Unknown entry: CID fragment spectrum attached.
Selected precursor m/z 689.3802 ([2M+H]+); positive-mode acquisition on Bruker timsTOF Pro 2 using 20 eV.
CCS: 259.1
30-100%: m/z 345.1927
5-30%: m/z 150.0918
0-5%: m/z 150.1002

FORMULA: C18H24N4O3
SMILES: CCn1c(C)cc(C(=O)N2CC3COCC3(c3nnc(C)o3)C2)c1C
